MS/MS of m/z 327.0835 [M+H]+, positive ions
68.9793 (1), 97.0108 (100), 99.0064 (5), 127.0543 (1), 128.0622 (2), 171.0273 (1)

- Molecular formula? C14H18N2O3S2
- Report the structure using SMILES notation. CN(C)S(=O)(=O)c1ccc(NCc2cccs2)cc1OC
- Instrument: Bruker timsTOF Pro 2
- Collision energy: 60 eV
- Collision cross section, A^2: 174.8
